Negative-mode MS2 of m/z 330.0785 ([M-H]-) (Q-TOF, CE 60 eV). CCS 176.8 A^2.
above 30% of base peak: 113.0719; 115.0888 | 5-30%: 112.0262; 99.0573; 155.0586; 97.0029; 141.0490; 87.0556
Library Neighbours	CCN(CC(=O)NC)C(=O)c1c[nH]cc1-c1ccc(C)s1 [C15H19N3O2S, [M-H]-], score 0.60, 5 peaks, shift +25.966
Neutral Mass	331.0854
Candidate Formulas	C14H19Cl2N3O2 (+1.0 ppm), C10H14FN7O3S (-1.5 ppm), C13H13N7O2S (+1.9 ppm), C12H14F5NO4 (+4.5 ppm); 73 CHNOPSFCl formulas within 10 ppm
Formula	C14H19Cl2N3O2
Precursor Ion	C14H18Cl2N3O2-
Fragments	115.0888 C5H11N2O-, 113.0719 C5H9N2O-, 99.0573 C4H7N2O-
Rdbe	6
Smiles	CCN(CC(=O)NC)C(=O)NC(C)c1ccc(Cl)c(Cl)c1
